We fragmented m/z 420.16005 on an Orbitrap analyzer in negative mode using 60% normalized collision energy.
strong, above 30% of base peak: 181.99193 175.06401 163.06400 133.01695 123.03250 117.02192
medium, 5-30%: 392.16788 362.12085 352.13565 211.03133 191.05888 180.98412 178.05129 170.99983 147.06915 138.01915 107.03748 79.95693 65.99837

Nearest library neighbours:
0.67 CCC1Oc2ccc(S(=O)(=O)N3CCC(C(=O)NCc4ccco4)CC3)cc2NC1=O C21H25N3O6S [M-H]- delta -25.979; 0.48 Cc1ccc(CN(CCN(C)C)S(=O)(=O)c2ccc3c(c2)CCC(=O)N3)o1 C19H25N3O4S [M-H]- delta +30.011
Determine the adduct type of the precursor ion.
[M-H]-
Calculate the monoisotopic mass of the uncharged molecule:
421.1671
What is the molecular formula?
C20H27N3O5S
Top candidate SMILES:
CCC1Oc2ccc(S(=O)(=O)N3CCC(C(=O)N4CCCC4)CC3)cc2NC1=O
Name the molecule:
2-ETHYL-6-{[4-(PYRROLIDINE-1-CARBONYL)PIPERIDIN-1-YL]SULFONYL}-3,4-DIHYDRO-2H-1,4-BENZOXAZIN-3-ONE
